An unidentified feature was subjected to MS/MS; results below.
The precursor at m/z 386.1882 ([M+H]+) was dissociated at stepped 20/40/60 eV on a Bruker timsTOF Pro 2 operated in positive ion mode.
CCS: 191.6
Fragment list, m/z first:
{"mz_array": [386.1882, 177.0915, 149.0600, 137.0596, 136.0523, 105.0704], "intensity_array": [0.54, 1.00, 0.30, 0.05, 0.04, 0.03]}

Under [M+H]+, neutral M equals 386.1882 - 1.0073 = 385.1809 Da.
How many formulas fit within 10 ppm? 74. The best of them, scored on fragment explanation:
C21H24FN3O3 +2.0 ppm, 100%
C18H29Cl2N5 +2.4 ppm, 100%
C17H23N9S +3.1 ppm, 100%
C13H23N9O5 -3.4 ppm, 100%
C24H23N3O2 +4.9 ppm, 100%
Tied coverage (C21H24FN3O3 / C18H29Cl2N5). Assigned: C21H24FN3O3 | +2.0 ppm | RDBE 11
The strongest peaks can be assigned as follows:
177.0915 C11H13O2+, loss of C10H12FN3O
149.0600 C9H9O2+, loss of C12H16FN3O
137.0596 C8H9O2+, loss of C13H16FN3O
Structural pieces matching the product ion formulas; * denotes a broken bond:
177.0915 *C(C)(C)c1ccc2c(c1)OCCO2
137.0596 *c1ccc2c(c1)OCCO2
So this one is 2-(2,3-dihydro-1,4-benzodioxin-6-yl)-N-[1-(3-fluoropyridin-2-yl)pyrrolidin-3-yl]-2-methylpropanamide, C21H24FN3O3, with SMILES CC(C)(C(=O)NC1CCN(c2ncccc2F)C1)c1ccc2c(c1)OCCO2.
